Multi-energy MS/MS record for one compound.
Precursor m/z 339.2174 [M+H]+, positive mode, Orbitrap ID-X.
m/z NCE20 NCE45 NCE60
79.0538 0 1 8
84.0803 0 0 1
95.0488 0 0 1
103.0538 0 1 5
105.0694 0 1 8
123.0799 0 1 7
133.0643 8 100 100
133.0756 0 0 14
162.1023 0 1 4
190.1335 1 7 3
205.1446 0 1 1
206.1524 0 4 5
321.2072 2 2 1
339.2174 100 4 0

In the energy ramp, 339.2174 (C20H27N4O+) starts as the base peak and 133.0643 (C9H9O+) ends as it.
fragments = 133.0756 C8H9N2+; 133.0643 C9H9O+
formula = C20H26N4O
smiles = CCc1ccc(C(=O)NCc2cc(C)nc(N3CCCCC3)n2)cc1
